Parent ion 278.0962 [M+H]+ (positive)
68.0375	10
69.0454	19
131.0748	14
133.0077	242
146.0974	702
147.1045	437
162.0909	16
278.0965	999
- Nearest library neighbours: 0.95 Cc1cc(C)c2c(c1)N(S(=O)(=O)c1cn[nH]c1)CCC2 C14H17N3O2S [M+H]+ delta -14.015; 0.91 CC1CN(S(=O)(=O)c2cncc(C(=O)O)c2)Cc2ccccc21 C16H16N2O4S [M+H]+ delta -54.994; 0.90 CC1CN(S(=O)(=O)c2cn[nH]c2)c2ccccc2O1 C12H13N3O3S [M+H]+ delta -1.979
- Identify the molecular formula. C13H15N3O2S
- What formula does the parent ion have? C13H16N3O2S+
- Assigned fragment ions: 147.1045 C10H13N+, 146.0974 C10H12N+, 133.0077 C3H5N2O2S+
- Candidate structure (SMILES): CC1Cc2ccccc2N(S(=O)(=O)c2cn[nH]c2)C1
- Name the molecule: 3-methyl-1-(1H-pyrazole-4-sulfonyl)-1,2,3,4-tetrahydroquinoline
- Instrument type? Bruker timsTOF Pro 2
- Energy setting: 20 eV
- CCS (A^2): 165.7
